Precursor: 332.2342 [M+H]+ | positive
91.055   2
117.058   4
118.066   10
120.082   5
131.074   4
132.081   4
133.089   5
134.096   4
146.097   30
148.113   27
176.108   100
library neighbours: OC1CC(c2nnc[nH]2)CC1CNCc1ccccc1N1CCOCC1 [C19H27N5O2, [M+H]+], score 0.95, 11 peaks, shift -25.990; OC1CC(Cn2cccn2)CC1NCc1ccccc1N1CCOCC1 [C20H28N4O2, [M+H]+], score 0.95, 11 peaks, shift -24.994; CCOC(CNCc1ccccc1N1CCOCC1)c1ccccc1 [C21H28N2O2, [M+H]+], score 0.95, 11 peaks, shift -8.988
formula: C19H29N3O2
fragments: 176.108 C11H14NO+; 148.113 C10H14N+; 146.097 C10H12N+; 133.089 C9H11N+; 132.081 C9H10N+; 131.074 C9H9N+; 120.082 C8H10N+; 118.066 C8H8N+
smiles: c1ccc(N2CCOCC2)c(CNCC2CN(C3CC3)CCO2)c1
instrument: Bruker timsTOF Pro 2
collision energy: 40 eV
ccs: 182.2
